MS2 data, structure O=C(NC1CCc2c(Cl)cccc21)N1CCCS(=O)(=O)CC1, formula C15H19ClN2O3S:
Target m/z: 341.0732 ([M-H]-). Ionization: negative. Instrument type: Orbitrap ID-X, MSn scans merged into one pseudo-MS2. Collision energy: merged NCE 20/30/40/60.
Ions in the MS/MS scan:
63.9623: 999 O2S- | 64.9701: 68 HO2S- | 148.0436: 533 C5H10NO2S-
